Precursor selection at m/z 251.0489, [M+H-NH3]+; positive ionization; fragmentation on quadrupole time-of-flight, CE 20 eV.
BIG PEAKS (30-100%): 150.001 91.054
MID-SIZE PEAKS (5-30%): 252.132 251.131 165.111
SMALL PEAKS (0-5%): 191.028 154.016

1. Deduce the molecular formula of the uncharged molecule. C11H13N3O3S
2. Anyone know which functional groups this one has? amide, methoxy, thiophene
3. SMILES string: COCC(NC(=O)c1cc2sccc2[nH]1)C(N)=O
